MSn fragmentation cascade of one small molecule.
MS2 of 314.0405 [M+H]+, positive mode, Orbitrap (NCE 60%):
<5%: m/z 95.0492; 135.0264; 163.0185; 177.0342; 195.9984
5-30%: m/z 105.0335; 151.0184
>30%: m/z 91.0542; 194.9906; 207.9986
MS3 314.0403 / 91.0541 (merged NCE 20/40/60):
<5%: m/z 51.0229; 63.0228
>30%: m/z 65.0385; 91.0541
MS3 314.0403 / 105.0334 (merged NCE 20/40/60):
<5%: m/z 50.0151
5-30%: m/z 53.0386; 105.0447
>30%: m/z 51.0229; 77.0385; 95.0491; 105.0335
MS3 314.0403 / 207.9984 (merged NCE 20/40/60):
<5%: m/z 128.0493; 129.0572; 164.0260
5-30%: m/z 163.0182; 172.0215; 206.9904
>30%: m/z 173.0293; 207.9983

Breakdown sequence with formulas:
C17H13ClNOS+, minus C10H6ClNOS gives C7H7+
C17H13ClNOS+, minus C10H8ClNS gives C7H5O+
C17H13ClNOS+, minus C7H6O gives C10H7ClNS+
formula	C17H12ClNOS
smiles	O=C(CSc1ccnc2cc(Cl)ccc12)c1ccccc1
